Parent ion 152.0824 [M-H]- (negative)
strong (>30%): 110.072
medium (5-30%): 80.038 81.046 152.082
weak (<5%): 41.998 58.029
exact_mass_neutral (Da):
153.0902
Formula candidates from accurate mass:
C7H11N3O (-3.5 ppm)
Neutral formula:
C7H11N3O
Chemical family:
Carboxylic acids and derivatives / Carboxylic acid derivatives
Which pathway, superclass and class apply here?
Alkaloids; Histidine alkaloids
Best-matching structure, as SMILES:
CC(=O)NCCc1cnc[nH]1
Identify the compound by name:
N-Acetylhistamine
Found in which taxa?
Spinacia oleracea, Caenorhabditis elegans
Instrument:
Orbitrap ID-X, MSn scans merged into one pseudo-MS2
CE:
stepped or merged NCE 20/30/40/60
